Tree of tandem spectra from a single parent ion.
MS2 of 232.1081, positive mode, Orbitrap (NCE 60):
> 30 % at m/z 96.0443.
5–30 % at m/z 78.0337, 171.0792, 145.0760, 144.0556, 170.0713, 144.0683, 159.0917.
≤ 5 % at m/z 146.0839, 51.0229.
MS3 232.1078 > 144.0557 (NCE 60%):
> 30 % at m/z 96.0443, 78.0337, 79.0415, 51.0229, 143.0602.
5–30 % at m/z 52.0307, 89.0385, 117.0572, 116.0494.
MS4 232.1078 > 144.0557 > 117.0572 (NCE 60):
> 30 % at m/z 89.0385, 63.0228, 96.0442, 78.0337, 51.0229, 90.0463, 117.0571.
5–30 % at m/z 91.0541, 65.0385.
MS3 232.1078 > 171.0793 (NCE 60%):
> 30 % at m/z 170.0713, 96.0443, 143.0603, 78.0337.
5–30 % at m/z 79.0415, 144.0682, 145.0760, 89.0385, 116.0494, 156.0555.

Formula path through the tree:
C12H14N3O2+ -(C4H8O2)-> C8H6N3+
C12H14N3O2+ -(C2H5O2)-> C10H9N3+
Question: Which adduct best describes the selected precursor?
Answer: [M+H]+
Question: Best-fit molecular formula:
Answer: C12H13N3O2
Question: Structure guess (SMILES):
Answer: CC(C)c1cc(C(=O)O)nn1-c1ccccn1
